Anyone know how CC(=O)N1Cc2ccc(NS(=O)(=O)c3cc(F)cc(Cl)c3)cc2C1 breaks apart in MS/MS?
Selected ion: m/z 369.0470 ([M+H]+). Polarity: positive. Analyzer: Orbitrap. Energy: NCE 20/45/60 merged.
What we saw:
STRONG (>30%):
176.0945 [C10H12N2O+]; 369.0467 [C16H15ClFN2O3S+]
MEDIUM (5-30%):
106.0649 [C7H8N+]; 107.0727 [C7H9N+]; 132.0680 [C8H8N2+]; 133.0758 [C8H9N2+]; 134.0837 [C8H10N2+]; 175.0867 [C10H11N2O+]
WEAK (<5%):
43.0177 [C2H3O+]; 298.0111 [C13H10ClFNO2S+]
